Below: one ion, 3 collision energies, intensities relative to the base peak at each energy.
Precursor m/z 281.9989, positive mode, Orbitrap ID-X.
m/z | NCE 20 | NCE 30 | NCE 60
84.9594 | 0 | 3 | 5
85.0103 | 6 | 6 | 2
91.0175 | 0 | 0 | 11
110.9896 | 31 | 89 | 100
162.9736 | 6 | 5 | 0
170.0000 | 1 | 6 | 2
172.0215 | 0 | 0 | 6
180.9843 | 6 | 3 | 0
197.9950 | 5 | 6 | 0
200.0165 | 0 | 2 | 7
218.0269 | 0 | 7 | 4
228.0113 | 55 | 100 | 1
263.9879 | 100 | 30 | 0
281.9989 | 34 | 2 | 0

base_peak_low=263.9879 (C12H7ClNO2S+); base_peak_high=110.9896 (C5H3OS+)
ADDUCT	[M+H]+
FRAGMENTS	263.9879 C12H7ClNO2S+, 228.0113 C12H6NO2S+, 110.9896 C5H3OS+, 91.0175 C6H3O+
FORMULA	C12H8ClNO3S
NAME	4-chloro-3-(thiophene-2-amido)benzoic acid
SMILES	O=C(O)c1ccc(Cl)c(NC(=O)c2cccs2)c1
